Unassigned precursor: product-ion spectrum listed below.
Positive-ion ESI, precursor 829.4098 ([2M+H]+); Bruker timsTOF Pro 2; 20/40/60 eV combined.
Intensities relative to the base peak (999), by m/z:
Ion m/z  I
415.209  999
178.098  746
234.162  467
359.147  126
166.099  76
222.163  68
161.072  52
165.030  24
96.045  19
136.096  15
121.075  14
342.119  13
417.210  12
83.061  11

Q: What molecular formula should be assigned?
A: C20H26N6O4
Q: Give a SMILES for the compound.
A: Cc1ncc([N+](=O)[O-])cc1C(=O)NCC1CC(=O)N(C(C)(C)C)C1c1cnn(C)c1
